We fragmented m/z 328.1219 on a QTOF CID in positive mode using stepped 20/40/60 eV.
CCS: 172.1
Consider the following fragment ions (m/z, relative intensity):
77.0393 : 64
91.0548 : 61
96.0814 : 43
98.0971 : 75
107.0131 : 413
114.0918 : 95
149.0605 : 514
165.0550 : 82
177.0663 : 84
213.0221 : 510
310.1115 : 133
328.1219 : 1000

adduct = [M+H]+
candidate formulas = C13H15F2N5O3 (+1.0 ppm), C15H21NO5S (+1.8 ppm), C13H18ClF4N3 (+6.4 ppm), C15H18FNO6 (+8.6 ppm), C12H23Cl2N3O3 (+9.1 ppm); 49 CHNOPSFCl formulas within 10 ppm
formula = C15H21NO5S
fragments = 310.1115 C15H20NO4S+, 213.0221 C9H9O4S+, 149.0605 C9H9O2+, 114.0918 C6H12NO+, 107.0131 C6H3O2+
diagnostic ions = 77.0393 = phenyl
smiles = C(O)C1CN(S(=O)(=O)c2ccc3c(c2)OCCCO3)CC1C
name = [(3S,4S)-1-(3,4-dihydro-2H-1,5-benzodioxepine-7-sulfonyl)-4-methylpyrrolidin-3-yl]methanol
